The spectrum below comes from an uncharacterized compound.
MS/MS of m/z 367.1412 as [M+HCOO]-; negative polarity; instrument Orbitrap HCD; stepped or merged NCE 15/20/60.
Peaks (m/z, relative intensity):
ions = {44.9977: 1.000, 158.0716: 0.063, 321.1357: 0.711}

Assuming [M+HCOO]-, what neutral mass results? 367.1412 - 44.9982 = 322.1430 Da.
Accurate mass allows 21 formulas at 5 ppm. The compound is C18H18N4O2 (+0.1 ppm, 12 rings plus double bonds).
Interpreting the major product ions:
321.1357 C18H17N4O2-, loss of formic acid from the adduct (CH2O2)
158.0716 C9H8N3-, loss of C10H11NO4
Cleaved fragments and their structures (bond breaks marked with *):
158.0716 *c1ccnc(-c2cnn(C)c2)c1
The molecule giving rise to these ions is COc1cccc(C(=O)NCc2ccnc(-c3cnn(C)c3)c2)c1 (C18H18N4O2).
